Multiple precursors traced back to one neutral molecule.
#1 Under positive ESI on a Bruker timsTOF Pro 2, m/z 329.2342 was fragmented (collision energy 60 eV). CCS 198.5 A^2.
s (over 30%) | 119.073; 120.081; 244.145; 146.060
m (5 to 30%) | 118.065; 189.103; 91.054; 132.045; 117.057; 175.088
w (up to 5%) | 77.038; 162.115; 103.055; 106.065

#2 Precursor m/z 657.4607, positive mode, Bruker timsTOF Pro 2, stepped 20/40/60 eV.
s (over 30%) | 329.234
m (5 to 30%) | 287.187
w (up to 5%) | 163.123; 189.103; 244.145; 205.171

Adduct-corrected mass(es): 328.2269 from 329.2342 as [M+H]+, 328.2267 from 657.4607 as [2M+H]+.
Q: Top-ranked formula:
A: C19H28N4O
Q: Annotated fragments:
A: from the [M+H]+ precursor, 244.145 C14H18N3O+, 146.060 C9H8NO+, 120.081 C8H10N+, 119.073 C8H9N+, 118.065 C8H8N+
Q: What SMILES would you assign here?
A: CC(C)N1CCN(c2ccc(C(=O)NCC(C)(C)C#N)cc2)CC1
Q: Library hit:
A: N-(2-cyano-2,2-dimethylethyl)-4-[4-(propan-2-yl)piperazin-1-yl]benzamide
